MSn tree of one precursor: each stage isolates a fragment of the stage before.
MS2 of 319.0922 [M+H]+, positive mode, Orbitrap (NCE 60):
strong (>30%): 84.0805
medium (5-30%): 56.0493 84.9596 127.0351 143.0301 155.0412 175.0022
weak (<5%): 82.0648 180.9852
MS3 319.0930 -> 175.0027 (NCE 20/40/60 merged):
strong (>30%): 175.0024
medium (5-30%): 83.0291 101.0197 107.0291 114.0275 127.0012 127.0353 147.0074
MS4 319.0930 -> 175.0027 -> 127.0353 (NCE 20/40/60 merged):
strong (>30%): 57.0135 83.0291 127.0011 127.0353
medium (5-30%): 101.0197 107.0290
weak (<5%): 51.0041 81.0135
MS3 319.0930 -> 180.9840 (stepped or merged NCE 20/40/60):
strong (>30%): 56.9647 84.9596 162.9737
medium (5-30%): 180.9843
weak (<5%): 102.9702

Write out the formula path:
C13H17F2N2O3S+ -(C6H12N2O2)-> C7H5F2OS+ -(OS)-> C7H5F2+
Formula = C13H16F2N2O3S
Smiles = Cc1cc(F)c(S(=O)(=O)NC2CCCCNC2=O)cc1F
